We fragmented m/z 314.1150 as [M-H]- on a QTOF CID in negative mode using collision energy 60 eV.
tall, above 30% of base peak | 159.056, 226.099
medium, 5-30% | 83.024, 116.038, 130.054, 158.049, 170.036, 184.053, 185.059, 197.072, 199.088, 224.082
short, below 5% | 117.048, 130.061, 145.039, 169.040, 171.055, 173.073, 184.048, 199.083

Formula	C16H17N3O4
Smiles	Cc1nc(-c2cccc(C(=O)N3CCCCC3C(=O)O)c2)no1
